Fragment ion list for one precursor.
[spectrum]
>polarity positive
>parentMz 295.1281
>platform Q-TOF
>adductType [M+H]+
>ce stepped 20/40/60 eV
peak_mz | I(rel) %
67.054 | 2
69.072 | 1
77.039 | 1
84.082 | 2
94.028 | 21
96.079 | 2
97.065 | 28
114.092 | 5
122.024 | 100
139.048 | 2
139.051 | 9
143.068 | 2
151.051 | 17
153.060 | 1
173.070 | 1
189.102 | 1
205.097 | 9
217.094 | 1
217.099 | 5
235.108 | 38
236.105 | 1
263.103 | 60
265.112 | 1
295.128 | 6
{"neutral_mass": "294.1216", "fragments": "263.103 C13H15N2O4+; 235.108 C12H15N2O3+; 122.024 C6H4NO2+; 97.065 C6H9O+; 94.028 C5H4NO+", "formula": "C14H18N2O5", "smiles": "c1ccnc(O)c1C(=O)NCC1(C(=O)OC)CCOCC1"}
